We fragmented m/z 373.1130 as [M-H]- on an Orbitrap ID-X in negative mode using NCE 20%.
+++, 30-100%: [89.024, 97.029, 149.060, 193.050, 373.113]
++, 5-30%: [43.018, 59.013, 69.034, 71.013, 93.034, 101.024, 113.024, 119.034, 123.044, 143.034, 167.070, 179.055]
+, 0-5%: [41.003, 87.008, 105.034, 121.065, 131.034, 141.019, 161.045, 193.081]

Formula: C16H22O10
Fragments: 193.050 C10H9O4-; 149.060 C9H9O2-; 119.034 C4H7O4-; 101.024 C4H5O3-; 97.029 C5H5O2-; 89.024 C3H5O3-; 69.034 C4H5O-; 59.013 C2H3O2-
Neutral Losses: C6H12O6 (a hexose) to 193.050
Class: Organooxygen compounds
Np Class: Terpenoids > Monoterpenoids
Groups: lactone; alcohol; glycoside
Smiles: C=CC1C(OC2OC(CO)C(O)C(O)C2O)OC=C2C(=O)OC(O)CC21
Name: Secologanic acid
